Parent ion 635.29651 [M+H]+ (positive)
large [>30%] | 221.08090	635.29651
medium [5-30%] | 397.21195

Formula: C35H42N2O9
Groups: ester, methoxy, tertiary amine, benzene ring, indole, piperidine
Smiles: COC(=O)C1C2CC3c4[nH]c5cc(OC)ccc5c4CCN3CC2CC(OC(=O)C=Cc2cc(OC)c(OC)c(OC)c2)C1OC
Name: rescinnamine
Main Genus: Rauvolfia
Instrument: Orbitrap ID-X
Collision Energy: 20% (normalized)
